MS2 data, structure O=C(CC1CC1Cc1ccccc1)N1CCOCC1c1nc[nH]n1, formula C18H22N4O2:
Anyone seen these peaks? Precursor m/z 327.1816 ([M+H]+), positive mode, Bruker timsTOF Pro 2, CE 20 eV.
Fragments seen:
m/z 86.0606 <17>; 91.0547 <3>; 131.0864 <5>; 145.1020 <8>; 155.0935 <100>; 173.0969 <14>; 327.1825 <45>
Ion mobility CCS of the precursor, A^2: 171.1
